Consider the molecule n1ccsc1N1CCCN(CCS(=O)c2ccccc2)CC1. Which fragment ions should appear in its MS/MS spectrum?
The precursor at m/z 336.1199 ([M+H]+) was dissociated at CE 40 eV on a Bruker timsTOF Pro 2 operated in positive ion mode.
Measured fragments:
| m/z | rel. int. | ion |
|---|---|---|
| 82.0658 | 31 | C5H8N+ |
| 127.0333 | 37 | C5H7N2S+ |
| 141.0489 | 70 | C6H9N2S+ |
| 153.0488 | 79 | C7H9N2S+ |
| 167.0647 | 100 | C8H11N2S+ |
| 182.0756 | 31 | C8H12N3S+ |
| 196.0912 | 34 | C9H14N3S+ |
| 210.1069 | 31 | C10H16N3S+ |
CCS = 172.8
